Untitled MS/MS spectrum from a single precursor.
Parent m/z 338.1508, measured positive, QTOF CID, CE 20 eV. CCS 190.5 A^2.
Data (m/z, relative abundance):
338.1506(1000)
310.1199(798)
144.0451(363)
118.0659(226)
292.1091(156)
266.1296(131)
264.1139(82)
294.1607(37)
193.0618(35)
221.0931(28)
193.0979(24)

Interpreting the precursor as [M+H]+ gives M = 338.1508 - 1.0073, i.e. 337.1435 Da.
Within 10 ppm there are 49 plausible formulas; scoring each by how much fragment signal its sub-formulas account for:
C19H19N3O3 +2.6 ppm, 100%
C13H20N7O2P +5.7 ppm, 100%
C12H16FN9O2 +7.2 ppm, 100%
Parsimony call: C19H19N3O3 (+2.6 ppm, RDBE 12) beats C13H20N7O2P, which covers the fragments equally but needs more heteroatom kinds.
Sub-formulas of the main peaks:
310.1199 C17H16N3O3+, loss of ethylene (C2H4)
294.1607 C18H20N3O+, loss of carbon dioxide (CO2)
292.1091 C17H14N3O2+, loss of ethanol (C2H6O)
266.1296 C16H16N3O+, loss of C3H4O2
264.1139 C16H14N3O+, loss of C3H6O2
193.0618 C9H9N2O3+, loss of C10H11N
144.0451 C9H6NO+, loss of C10H14N2O2
118.0659 C8H8N+, loss of C11H12N2O3
Matched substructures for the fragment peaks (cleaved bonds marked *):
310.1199 *OC(=O)N(C)c1ccc(NC(=O)c2ccc3cc[nH]c3c2)cc1
292.1091 *C(=O)N(C)c1ccc(NC(=O)c2ccc3cc[nH]c3c2)cc1
266.1296 *N(C)c1ccc(NC(=O)c2ccc3cc[nH]c3c2)cc1
264.1139 *N(C)c1ccc(NC(=O)c2ccc3cc[nH]c3c2)cc1
Best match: CCOC(=O)N(C)c1ccc(NC(=O)c2ccc3cc[nH]c3c2)cc1 [C19H19N3O3]
Some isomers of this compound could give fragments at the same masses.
